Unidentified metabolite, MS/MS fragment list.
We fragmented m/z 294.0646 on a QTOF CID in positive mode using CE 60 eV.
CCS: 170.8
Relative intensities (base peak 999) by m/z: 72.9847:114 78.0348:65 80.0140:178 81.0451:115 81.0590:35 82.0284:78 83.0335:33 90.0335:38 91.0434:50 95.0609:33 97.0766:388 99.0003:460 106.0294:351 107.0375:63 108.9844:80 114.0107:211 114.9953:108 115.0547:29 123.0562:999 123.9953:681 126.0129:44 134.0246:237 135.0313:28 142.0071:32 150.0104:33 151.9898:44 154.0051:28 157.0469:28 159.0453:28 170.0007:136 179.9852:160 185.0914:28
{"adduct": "[M+H]+", "neutral_mass": "293.0567", "precursor_ion": "C13H13ClN3O3+", "fragments": "179.9852 C8H3ClNO2+; 134.0246 C7H4NO2+; 123.9953 C6H3ClN+; 106.0294 C6H4NO+; 97.0766 C5H9N2+", "formula": "C13H12ClN3O3", "rdbe": "9", "groups": "carboxylic acid, amide, benzene ring, pyrazole, aryl chloride", "smiles": "Cc1cc(C(=O)Nc2ccc(Cl)c(C(=O)O)c2)n(C)n1"}
